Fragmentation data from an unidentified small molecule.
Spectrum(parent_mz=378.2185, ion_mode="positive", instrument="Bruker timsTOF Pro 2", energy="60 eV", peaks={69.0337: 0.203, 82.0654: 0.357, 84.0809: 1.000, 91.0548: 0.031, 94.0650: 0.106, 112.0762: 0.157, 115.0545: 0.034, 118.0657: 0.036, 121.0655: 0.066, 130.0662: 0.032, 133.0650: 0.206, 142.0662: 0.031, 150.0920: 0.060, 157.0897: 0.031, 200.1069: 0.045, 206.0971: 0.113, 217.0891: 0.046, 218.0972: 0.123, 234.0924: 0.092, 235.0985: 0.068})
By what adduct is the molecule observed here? [M+H]+
Composition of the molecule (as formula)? C23H27N3O2
Inferred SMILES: COc1ccc(C(CNC(=O)C2CCN(C)C2)c2c[nH]c3ccccc23)cc1
